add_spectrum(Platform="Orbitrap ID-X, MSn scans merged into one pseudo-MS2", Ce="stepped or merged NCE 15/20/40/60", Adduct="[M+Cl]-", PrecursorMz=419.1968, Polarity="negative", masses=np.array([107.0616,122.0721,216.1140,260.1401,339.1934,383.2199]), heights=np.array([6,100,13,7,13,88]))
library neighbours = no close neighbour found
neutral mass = 384.2274
formula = C20H28N6O2
precursor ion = C20H28ClN6O2-
fragments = 383.2199 C20H27N6O2-; 216.1140 C12H14N3O-; 122.0721 C6H8N3-
smiles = CC1Cc2c(C(=O)N3CCC(n4nnc5c4CCCC5)CC3)n[nH]c2C(C)O1
